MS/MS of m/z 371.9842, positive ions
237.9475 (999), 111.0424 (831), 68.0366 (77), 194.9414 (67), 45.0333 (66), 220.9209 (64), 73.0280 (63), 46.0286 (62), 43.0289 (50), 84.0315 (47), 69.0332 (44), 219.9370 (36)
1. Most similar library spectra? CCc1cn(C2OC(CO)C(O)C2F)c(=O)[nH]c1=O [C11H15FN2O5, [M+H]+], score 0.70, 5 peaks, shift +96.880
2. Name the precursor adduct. [M+H]+
3. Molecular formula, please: C9H11FIN3O4
4. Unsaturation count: 5
5. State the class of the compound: Pyrimidine nucleosides / Pyrimidine 2-deoxyribonucleosides
6. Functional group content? alcohol; pyrimidine
7. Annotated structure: Nc1nc(=O)n(C2OC(CO)C(O)C2F)cc1I
8. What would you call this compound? Fiacitabine
9. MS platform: Orbitrap ID-X
10. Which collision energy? 60% (normalized)
